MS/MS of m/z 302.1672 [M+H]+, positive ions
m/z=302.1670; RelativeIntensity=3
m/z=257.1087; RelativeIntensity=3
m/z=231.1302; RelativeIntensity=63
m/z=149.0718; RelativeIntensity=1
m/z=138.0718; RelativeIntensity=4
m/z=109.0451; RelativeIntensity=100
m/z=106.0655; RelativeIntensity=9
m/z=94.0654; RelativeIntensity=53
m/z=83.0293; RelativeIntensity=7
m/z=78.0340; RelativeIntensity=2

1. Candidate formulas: C9H22ClF2N7 (+2.0 ppm), C17H20FN3O (+2.9 ppm), C10H17F2N9 (+8.1 ppm), C12H23N5O2S (+8.9 ppm), C8H24ClN7O3 (-9.9 ppm); 20 CHNOPSFCl formulas within 10 ppm
2. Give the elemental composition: C17H20FN3O
3. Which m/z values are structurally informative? 109.0451 = fluorobenzyl
4. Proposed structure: CCNC(=O)N(CCc1ccccn1)Cc1ccc(F)cc1
5. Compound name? 3-ethyl-1-[(4-fluorophenyl)methyl]-1-[2-(pyridin-2-yl)ethyl]urea
6. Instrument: Bruker timsTOF Pro 2
7. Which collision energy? stepped 20/40/60 eV
8. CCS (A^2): 169.8
